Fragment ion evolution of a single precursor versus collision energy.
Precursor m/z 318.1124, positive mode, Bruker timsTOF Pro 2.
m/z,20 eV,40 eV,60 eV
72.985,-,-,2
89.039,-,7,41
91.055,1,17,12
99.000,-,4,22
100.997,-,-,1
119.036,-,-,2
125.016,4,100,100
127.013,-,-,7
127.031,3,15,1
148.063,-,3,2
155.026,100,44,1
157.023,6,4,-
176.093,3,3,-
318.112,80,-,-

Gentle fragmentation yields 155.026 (C8H8ClO+) as the main ion, while stronger fragmentation makes 125.016 (C7H6Cl+) the main ion.
Question: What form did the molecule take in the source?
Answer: [M+H]+
Question: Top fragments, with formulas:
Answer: 155.026 C8H8ClO+, 127.031 C7H8Cl+, 125.016 C7H6Cl+, 99.000 C5H4Cl+, 91.055 C7H7+, 89.039 C7H5+
Question: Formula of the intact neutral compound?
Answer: C15H16ClN5O
Question: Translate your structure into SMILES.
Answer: CCn1cnc2c(NCc3cccc(Cl)c3OC)ncnc21
